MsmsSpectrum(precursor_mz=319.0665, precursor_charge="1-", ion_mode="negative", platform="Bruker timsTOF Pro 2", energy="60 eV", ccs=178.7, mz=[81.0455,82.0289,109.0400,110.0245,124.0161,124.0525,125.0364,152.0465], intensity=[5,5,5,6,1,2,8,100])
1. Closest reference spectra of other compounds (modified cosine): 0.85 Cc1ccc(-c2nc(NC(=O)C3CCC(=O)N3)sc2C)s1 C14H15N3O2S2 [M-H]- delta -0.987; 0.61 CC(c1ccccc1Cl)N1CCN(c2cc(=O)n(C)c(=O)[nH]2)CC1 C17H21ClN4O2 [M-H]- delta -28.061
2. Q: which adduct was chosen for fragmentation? [M-H]-
3. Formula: C14H13FN4O2S
4. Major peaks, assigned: 125.0364 C5H5N2O2-; 110.0245 C5H4NO2-; 109.0400 C5H5N2O-
5. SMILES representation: O=C1CCC(C(=O)Nc2nnc(Cc3cccc(F)c3)s2)N1
